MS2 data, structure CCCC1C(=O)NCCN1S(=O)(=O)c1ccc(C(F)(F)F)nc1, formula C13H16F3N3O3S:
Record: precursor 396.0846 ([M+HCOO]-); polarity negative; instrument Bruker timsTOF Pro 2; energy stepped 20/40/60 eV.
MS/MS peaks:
picco 146.0219 int. 77 / picco 162.0168 int. 4 / picco 209.9841 int. 100 / picco 286.1182 int. 3 / picco 350.0783 int. 32
CCS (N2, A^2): 179.1
